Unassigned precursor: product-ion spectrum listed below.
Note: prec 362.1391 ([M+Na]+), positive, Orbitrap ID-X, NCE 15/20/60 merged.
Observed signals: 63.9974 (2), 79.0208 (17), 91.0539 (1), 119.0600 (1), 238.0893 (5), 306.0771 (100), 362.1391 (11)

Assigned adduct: [M+Na]+. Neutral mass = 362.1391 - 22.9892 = 339.1499 Da.
21 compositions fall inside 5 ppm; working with C17H25NO4S (-1.6 ppm; RDBE 6).
Fragment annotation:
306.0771 C13H17NNaO4S+, loss of butene (C4H8)
238.0893 C12H16NO2S+, loss of C5H9NaO2
Suggested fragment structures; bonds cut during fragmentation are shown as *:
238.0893 *C(NS(=O)(=O)c1ccc(C)cc1)C(C)C=C
Formula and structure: C17H25NO4S; C=CC(C)C(NS(=O)(=O)c1ccc(C)cc1)C(=O)OC(C)(C)C
